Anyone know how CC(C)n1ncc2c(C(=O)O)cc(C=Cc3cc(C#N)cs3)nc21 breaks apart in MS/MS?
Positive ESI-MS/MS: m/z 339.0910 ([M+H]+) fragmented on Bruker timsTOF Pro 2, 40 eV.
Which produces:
≤ 5 % at m/z 219.0673.
5–30 % at m/z 264.0643, 263.0576, 224.0321, 223.0316, 207.0576, 197.0200, 196.0223, 179.0609.
> 30 % at m/z 297.0450, 279.0347, 251.0390.
Collision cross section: 189.2
